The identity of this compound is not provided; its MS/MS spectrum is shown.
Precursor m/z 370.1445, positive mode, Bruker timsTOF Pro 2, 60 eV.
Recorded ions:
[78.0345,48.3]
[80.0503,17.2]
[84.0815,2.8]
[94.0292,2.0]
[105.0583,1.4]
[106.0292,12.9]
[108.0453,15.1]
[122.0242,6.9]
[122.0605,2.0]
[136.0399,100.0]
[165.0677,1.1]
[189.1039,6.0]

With [M+H]+ as the ion type, we get M = 370.1445 - 1.0073 = 369.1372.
85 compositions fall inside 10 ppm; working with C16H23N3O5S (+3.7 ppm; RDBE 7).
Candidate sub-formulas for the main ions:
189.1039 C11H13N2O+, loss of C5H11NO4S
136.0399 C7H6NO2+, loss of C9H18N2O3S
122.0242 C6H4NO2+, loss of C10H20N2O3S
108.0453 C6H6NO+, loss of C10H18N2O4S
106.0292 C6H4NO+, loss of C10H20N2O4S
80.0503 C5H6N+, loss of C11H18N2O5S
78.0345 C5H4N+, loss of C11H20N2O5S
Taken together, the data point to N1(C(=O)c2cccnc2OC)CCCC(S(=O)(=O)N2CCOCC2)C1 (C16H23N3O5S).
